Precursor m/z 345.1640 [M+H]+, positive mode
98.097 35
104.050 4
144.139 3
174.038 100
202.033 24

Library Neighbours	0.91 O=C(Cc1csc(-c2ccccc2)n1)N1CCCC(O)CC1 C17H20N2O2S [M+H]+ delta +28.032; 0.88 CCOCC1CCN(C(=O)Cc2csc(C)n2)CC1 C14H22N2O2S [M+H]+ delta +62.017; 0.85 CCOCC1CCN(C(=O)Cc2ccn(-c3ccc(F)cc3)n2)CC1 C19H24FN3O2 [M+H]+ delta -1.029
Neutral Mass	344.1558
Formula	C19H24N2O2S
Fragments	202.033 C11H8NOS+, 174.038 C10H8NS+, 104.050 C7H6N+, 98.097 C6H12N+
Groups	amide, benzene ring, piperidine, thiazole
Smiles	n1c(CC(=O)N2CCC(OCC)C(C)C2)csc1-c1ccccc1
Instrument	Bruker timsTOF Pro 2
Collision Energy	40 eV
Ccs	187.3
